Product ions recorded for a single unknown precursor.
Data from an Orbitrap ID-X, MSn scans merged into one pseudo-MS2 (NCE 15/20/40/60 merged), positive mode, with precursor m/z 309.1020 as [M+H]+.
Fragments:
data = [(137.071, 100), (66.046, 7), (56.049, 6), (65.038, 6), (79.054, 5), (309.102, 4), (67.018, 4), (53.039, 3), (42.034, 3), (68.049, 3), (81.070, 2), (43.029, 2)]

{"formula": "C13H16N4O3S", "smiles": "Cc1nn(C)c(C)c1C(=O)NCCc1nc(C(=O)O)cs1"}
